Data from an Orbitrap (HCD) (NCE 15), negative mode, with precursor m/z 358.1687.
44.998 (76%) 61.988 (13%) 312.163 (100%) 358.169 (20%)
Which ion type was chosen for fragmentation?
[M+HCOO]-
Candidate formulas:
C17H20FN5 (+0.7 ppm), C16H27NO3S (-2.1 ppm), C9H24FN7O2S (+2.8 ppm), C14H21F2N5O (-2.9 ppm), C9H27N7OS2 (-4.3 ppm); 10 CHNOPSFCl formulas within 5 ppm
Elemental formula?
C16H27NO3S
Write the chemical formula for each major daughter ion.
312.163 C16H26NO3S-
Structure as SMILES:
O=C(NC1CCS(=O)(=O)CC1)C1CCC2CCCCC2C1
